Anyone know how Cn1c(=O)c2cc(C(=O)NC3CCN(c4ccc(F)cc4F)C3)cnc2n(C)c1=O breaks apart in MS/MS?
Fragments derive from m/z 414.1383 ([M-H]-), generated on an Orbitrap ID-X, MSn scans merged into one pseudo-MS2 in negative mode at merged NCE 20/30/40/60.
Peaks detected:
# Intense (>30%)
208.072,76.019,190.062 [C9H8N3O2-]
# Moderate (5-30%)
414.138 [C20H18F2N5O3-],151.051,175.039 [C8H5N3O2-],50.003 [C3N-],133.041
